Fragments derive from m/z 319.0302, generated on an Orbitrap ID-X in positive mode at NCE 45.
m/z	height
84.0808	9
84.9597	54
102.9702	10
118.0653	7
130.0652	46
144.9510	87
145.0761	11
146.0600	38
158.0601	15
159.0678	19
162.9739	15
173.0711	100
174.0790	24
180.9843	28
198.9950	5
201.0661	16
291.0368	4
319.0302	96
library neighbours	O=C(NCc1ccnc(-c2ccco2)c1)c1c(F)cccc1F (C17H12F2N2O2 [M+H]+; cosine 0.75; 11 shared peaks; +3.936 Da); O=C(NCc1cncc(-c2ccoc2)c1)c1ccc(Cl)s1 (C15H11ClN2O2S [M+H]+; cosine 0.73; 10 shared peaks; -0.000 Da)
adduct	[M+H]+
neutral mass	318.0230
candidate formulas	C15H11ClN2O2S (-0.2 ppm), C13H4F6N2O (+0.4 ppm), C7H15ClN4O4S2 (+1.9 ppm), C11H9F2N2O5P (+3.8 ppm), C16H3F5N2 (+4.0 ppm); 45 CHNOPSFCl formulas within 5 ppm
formula	C15H11ClN2O2S
precursor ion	C15H12ClN2O2S+
rdbe	11
smiles	O=C(NCc1ccnc(-c2ccco2)c1)c1ccc(Cl)s1
